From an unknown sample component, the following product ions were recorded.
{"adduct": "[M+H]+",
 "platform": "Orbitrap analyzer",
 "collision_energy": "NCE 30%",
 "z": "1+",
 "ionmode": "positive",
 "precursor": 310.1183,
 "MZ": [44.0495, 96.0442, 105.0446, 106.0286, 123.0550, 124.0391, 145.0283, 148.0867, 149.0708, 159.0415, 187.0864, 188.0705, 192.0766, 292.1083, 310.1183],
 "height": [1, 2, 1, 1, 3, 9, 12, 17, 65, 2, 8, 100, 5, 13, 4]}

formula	C17H15N3O3
smiles	O=C(NCCNC(=O)c1cc2ccccc2o1)c1ccccn1
